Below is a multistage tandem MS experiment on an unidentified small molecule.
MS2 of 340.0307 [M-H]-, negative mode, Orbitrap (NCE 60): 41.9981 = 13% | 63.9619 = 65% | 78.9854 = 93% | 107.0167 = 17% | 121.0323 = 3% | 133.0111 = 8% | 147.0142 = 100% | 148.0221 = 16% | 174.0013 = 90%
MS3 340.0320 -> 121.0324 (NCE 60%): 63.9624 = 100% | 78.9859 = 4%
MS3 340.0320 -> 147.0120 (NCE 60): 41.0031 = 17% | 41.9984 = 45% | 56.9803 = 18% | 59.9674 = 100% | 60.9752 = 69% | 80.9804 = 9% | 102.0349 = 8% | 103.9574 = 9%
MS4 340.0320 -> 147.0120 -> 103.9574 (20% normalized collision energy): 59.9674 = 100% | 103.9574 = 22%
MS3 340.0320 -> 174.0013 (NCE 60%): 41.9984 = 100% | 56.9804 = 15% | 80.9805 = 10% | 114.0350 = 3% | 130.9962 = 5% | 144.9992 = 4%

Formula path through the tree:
C14H14NO5S2- -(C10H5NO3S)-> C4H9O2S-
C14H14NO5S2- -(C9H7NO2S)-> C5H7O3S- -(C3H7)-> C2O3S-
C14H14NO5S2- -(C5H10O4S)-> C9H4NOS-
Formula: C14H15NO5S2
Smiles: CC(C)S(=O)(=O)CC(=O)Nc1ccc2sc(C(=O)O)cc2c1
